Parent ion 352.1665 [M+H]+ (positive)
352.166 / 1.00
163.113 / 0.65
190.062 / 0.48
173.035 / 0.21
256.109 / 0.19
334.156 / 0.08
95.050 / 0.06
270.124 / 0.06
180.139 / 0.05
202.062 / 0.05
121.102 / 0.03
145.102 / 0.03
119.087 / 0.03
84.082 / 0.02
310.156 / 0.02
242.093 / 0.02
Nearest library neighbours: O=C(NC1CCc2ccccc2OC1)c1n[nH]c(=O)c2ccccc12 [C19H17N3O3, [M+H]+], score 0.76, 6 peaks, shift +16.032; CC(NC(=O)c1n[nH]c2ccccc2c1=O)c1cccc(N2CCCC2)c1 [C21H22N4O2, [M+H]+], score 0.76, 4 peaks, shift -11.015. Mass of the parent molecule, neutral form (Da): 351.1583. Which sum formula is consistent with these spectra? C20H21N3O3. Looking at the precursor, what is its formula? C20H22N3O3+. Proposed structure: Cc1ccc(C2CCCCCN2C(=O)c2n[nH]c3ccccc3c2=O)o1. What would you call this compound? 3-[2-(5-methylfuran-2-yl)azepane-1-carbonyl]-1,4-dihydrocinnolin-4-one. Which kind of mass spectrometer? Bruker timsTOF Pro 2. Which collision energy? 20 eV. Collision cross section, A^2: 177.8.
